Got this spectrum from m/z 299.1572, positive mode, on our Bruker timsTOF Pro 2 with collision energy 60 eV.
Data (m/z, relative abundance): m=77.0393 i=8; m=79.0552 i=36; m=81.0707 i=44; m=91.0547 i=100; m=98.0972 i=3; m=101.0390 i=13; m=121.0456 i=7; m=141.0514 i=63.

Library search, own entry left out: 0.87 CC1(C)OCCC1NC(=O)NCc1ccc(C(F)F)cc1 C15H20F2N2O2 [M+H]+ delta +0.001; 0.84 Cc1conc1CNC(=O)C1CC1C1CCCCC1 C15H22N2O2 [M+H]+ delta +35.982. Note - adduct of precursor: [M+H]+. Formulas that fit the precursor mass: C18H22N2S (-1.5 ppm), C15H20F2N2O2 (+2.1 ppm), C14H25ClF2O2 (-4.0 ppm), C15H23FN2OS (-5.3 ppm), C17H27ClS (-7.6 ppm); 25 CHNOPSFCl formulas within 10 ppm. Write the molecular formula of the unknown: C15H20F2N2O2. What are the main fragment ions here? 141.0514 C8H7F2+, 101.0390 C8H5+, 98.0972 C6H12N+, 91.0547 C7H7+, 81.0707 C6H9+. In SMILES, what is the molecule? O=C(NCc1ccc(C(F)F)cc1)NCC1CCC(O)C1.
